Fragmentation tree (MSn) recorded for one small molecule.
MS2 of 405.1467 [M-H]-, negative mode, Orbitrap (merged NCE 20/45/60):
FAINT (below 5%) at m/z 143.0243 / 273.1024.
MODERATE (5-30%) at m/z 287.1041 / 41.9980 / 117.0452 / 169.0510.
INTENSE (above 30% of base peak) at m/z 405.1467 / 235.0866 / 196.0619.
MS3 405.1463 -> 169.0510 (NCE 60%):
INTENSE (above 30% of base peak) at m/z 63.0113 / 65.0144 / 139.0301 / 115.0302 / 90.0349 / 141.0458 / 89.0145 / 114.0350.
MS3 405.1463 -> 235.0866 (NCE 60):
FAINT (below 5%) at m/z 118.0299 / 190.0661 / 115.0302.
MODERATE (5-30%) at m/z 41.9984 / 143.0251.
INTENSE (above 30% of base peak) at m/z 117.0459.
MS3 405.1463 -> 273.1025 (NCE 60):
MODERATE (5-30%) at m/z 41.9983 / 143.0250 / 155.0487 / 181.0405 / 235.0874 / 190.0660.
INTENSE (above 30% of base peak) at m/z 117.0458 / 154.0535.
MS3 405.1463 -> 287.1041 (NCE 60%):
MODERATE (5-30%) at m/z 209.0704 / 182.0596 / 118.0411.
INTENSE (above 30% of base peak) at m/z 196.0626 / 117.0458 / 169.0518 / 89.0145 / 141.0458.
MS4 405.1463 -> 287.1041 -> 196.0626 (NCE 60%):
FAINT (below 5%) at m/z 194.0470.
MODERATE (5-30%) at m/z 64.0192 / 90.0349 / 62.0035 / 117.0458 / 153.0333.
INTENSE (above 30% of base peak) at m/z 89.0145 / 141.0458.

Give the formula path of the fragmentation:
C24H17N6O- -(C8H6O)-> C16H11N6- -(C6H5N)-> C10H6N5-
FORMULA: C24H18N6O
SMILES: Cc1ccccc1C(=O)Nc1ccc(-c2ccc3nnc(-c4ccccn4)n3n2)cc1
